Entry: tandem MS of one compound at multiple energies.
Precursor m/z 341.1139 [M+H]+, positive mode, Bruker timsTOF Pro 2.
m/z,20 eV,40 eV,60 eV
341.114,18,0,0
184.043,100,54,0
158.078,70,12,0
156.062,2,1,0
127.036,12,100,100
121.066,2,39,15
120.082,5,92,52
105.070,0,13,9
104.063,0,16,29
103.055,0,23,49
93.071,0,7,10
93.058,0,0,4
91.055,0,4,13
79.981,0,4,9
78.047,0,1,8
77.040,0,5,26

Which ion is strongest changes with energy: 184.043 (C8H10NO2S+) at the low end, 127.036 (C7H5F2+) at the high end.
Fragments: 184.043 C8H10NO2S+; 158.078 C8H10F2N+; 127.036 C7H5F2+; 105.070 C8H9+
Formula: C16H18F2N2O2S
Smiles: CC(c1ccc(S(N)(=O)=O)cc1)N(C)Cc1cc(F)ccc1F
